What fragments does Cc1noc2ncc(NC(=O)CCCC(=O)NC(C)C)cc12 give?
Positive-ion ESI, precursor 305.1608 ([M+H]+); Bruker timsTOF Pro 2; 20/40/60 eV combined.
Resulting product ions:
86.0604 | 0.515 C4H8NO+; 96.0450 | 0.028 C5H6NO+; 107.0253 | 0.028 C5H3N2O+; 114.0558 | 0.460 C5H8NO2+; 121.0403 | 0.090 C6H5N2O+; 128.1081 | 0.268 C7H14NO+; 148.0513 | 0.341 C7H6N3O+; 150.0670 | 0.075 C7H8N3O+; 156.1030 | 1.000 C8H14NO2+; 176.0467 | 0.138 C8H6N3O2+; 218.0930 | 0.266 C11H12N3O2+; 246.0877 | 0.292 C12H12N3O3+
CCS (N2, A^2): 182.0
